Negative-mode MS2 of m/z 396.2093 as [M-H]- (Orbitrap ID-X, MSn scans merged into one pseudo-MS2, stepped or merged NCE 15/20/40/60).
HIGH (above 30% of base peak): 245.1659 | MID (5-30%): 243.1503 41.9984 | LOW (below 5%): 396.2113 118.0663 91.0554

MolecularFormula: C23H28FN3O2. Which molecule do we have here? N1-(3-FLUORO-4-METHYLPHENYL)-4-METHYL-N4-[(4-METHYLPHENYL)METHYL]PIPERIDINE-1,4-DICARBOXAMIDE. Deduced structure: Cc1ccc(CNC(=O)C2(C)CCN(C(=O)Nc3ccc(C)c(F)c3)CC2)cc1.
